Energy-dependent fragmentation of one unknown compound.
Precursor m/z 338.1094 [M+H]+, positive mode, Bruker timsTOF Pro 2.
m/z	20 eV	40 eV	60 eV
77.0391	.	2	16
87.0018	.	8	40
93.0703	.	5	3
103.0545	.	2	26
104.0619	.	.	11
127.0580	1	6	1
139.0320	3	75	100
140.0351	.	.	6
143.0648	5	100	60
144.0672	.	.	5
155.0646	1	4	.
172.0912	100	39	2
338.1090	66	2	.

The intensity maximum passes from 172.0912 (C7H14N3S+) at low energy to 139.0320 (C6H7N2S+) at high energy.
{"formula": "C16H20ClN3OS", "smiles": "Clc1cc(CC(=O)NCc2nnc(C(C)(C)C)s2)ccc1C"}
